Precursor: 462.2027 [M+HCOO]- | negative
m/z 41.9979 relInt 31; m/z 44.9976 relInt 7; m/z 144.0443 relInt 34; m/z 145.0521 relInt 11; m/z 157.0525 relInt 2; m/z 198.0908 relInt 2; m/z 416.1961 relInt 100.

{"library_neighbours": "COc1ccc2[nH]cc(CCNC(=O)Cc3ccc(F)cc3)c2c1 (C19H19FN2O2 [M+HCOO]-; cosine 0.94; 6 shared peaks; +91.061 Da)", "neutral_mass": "417.2052", "formula": "C25H27N3O3", "fragments": "416.1961 C25H26N3O3-; 144.0443 C9H6NO-; 41.9979 CNO-", "diagnostic_ions": "41.9979 = cyanate", "smiles": "COc1ccc2[nH]cc(CCNC(=O)c3cn(CC(C)C)c(=O)c4ccccc34)c2c1", "instrument": "Orbitrap ID-X", "collision_energy": "NCE 15/20/60 merged"}
